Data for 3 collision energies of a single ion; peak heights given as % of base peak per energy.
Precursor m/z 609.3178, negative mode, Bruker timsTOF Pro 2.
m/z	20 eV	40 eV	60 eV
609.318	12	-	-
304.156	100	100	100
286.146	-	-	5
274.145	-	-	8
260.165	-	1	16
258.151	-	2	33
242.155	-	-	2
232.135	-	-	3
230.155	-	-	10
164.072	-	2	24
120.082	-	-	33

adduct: [2M-H]-
fragments: 304.156 C17H22NO4-; 260.165 C16H22NO2-; 258.151 C16H20NO2-; 164.072 C9H10NO2-; 120.082 C8H10N-
formula: C17H23NO4
smiles: CC(C)C1OCCC1C(=O)Nc1cccc(CCC(=O)O)c1
